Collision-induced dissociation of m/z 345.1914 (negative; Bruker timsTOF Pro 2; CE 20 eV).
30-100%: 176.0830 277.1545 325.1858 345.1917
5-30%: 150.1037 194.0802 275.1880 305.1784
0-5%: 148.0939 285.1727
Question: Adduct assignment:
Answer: [M-H]-
Question: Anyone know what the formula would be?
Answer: C16H25F3N4O
Question: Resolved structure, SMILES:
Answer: CC(C)(C)CC(NC(=O)N1CCCCC1c1cn[nH]c1)C(F)(F)F
